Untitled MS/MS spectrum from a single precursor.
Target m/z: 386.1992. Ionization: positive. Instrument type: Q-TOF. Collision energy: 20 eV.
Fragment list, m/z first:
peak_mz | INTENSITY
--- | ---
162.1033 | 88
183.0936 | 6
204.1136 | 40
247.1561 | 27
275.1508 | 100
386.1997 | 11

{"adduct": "[M+H]+", "neutral_mass": "385.1914", "precursor_ion": "C20H25FN5O2+", "fragments": "275.1508 C14H19N4O2+; 204.1136 C11H14N3O+; 183.0936 C9H12FN2O+", "formula": "C20H24FN5O2", "rdbe": "11", "groups": "amide; nitrile; benzene ring; pyrazole; aryl fluoride", "smiles": "Cc1nn(CCC#N)c(C)c1CCC(=O)N(C)CC(=O)Nc1cccc(F)c1"}
